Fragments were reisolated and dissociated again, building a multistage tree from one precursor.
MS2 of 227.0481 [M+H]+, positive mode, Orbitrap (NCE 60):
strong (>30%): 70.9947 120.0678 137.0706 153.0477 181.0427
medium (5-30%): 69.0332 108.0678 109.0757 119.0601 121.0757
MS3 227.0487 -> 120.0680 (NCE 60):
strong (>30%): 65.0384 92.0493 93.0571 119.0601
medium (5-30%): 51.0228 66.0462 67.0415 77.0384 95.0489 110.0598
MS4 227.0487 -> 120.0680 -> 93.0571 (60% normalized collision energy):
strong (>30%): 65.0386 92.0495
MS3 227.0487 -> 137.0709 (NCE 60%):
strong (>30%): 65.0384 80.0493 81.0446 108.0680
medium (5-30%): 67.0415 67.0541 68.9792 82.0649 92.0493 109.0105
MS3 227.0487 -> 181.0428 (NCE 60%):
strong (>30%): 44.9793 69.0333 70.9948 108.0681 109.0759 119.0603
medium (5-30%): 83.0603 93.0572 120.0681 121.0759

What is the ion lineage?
C9H11N2O3S+ -(CH2O2)-> C8H9N2OS+
formula	C9H10N2O3S
smiles	O=C(O)Cc1csc(N2CCCC2=O)n1
